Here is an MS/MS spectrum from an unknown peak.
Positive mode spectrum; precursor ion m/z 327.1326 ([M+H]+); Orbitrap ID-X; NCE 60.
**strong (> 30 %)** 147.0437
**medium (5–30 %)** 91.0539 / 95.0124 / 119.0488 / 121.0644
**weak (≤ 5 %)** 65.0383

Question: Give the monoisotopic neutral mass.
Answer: 326.1267
Question: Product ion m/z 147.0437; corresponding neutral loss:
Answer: C9H12N2O2
Question: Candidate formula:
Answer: C18H18N2O4
Question: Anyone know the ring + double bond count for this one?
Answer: 11
Question: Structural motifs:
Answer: methoxy, urea, benzene ring, furan
Question: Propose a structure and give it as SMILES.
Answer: c1cc(-c2ccco2)oc1CNC(=O)NCc1ccc(OC)cc1
